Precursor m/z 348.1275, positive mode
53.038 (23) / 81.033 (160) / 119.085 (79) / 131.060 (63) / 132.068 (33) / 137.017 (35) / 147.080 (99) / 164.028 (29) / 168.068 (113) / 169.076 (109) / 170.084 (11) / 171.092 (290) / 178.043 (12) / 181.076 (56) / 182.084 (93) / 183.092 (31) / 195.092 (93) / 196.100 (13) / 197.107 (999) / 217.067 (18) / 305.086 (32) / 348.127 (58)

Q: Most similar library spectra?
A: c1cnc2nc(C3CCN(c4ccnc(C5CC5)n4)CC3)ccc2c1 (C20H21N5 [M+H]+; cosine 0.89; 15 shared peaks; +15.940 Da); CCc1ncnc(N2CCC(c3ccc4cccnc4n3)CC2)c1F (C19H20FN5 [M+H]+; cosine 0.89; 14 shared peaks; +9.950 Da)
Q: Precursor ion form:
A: [M+H]+
Q: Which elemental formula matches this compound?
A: C19H17N5S
Q: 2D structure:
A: C1CC(c2ccc3cccnc3n2)CCN1c1nc2cnccc2s1
Q: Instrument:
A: Orbitrap ID-X
Q: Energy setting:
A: NCE 60
